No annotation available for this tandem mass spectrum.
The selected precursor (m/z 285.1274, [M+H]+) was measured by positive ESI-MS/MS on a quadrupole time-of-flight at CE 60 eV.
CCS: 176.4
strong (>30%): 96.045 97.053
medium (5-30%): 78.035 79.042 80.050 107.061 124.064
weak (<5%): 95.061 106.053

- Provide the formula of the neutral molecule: C13H20N2O3S
- Elucidated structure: Cc1cc(NS(=O)(=O)CCC2CCCC2)c[nH]c1=O
